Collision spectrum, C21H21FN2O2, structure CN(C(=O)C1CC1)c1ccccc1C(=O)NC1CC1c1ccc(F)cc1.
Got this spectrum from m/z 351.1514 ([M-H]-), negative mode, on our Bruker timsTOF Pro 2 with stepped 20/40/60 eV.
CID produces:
Tall | 85.0301 106.0670 176.0518 229.0981 265.1150 283.1257 351.1519
Medium | 213.0671 214.0747 218.0988 228.0901 241.0984
Collision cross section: 187.0
